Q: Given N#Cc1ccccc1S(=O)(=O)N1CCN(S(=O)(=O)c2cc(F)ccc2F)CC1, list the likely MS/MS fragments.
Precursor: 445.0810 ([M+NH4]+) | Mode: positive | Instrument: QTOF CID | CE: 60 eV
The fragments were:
TALL (over 30%): 85.076 [C4H9N2+]. MEDIUM (5 to 30%): 145.075, 113.021, 83.060 [C4H7N2+]. SHORT (up to 5%): 116.049, 113.017, 102.034 [C7H4N+].
